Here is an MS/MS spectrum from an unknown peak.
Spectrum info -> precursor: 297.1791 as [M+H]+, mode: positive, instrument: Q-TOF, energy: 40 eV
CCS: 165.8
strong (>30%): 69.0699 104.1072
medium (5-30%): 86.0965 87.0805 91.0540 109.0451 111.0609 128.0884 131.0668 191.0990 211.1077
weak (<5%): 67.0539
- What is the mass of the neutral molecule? 296.1712
- State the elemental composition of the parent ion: C13H24F3N2O2+
- Major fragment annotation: 131.0668 C7H9F2+, 104.1072 C5H14NO+, 69.0699 C5H9+
- Formula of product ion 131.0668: C7H9F2+
- Which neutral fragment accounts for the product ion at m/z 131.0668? C6H15FN2O2
- Assigned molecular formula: C13H23F3N2O2
- DBE: 2
- Key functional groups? alcohol; urea; trifluoromethyl
- In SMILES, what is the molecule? CC(C)C(CO)NC(=O)NC(C1CCCC1)C(F)(F)F
